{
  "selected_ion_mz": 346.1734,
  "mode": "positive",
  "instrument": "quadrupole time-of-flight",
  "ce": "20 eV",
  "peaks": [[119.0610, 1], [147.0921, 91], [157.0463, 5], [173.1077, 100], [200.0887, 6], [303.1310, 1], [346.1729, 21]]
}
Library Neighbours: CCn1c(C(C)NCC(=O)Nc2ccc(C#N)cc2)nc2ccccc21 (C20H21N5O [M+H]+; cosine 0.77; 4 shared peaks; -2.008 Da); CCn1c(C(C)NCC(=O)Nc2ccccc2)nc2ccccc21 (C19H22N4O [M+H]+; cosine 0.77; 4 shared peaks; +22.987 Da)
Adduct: [M+H]+
Candidate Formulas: C16H22F3N3O2 (-0.8 ppm), C14H27N5OS2 (+1.2 ppm), C19H21F2N3O (+2.5 ppm), C12H29FN3O3PS (+2.9 ppm), C19H24FN3S (-4.0 ppm); 43 CHNOPSFCl formulas within 10 ppm
Formula: C19H21F2N3O
Smiles: CCn1c(C(C)NCc2ccc(OC(F)F)cc2)nc2ccccc21
